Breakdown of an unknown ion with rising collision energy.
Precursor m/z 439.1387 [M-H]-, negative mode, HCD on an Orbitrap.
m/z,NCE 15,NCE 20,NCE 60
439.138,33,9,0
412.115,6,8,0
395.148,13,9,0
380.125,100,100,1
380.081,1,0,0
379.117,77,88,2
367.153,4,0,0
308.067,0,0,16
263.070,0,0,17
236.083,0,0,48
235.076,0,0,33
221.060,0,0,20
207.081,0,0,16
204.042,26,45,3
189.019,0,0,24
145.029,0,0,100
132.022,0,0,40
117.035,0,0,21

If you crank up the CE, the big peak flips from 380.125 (C22H20O6-) to 145.029 (C9H5O2-).
{"fragments": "395.148 C23H23O6-, 380.125 C22H20O6-, 379.117 C22H19O6-, 308.067 C18H12O5-, 263.070 C17H11O3-, 207.081 C15H11O-, 204.042 C11H8O4-, 189.019 C10H5O4-", "formula": "C24H24O8", "np_class": "Shikimates and Phenylpropanoids > Lignans", "smiles": "COC(=O)C1(Cc2ccc(O)c(CC3OC3(C)C)c2)OC(=O)C(O)=C1c1ccc(O)cc1", "name": "Butyrolactone III"}
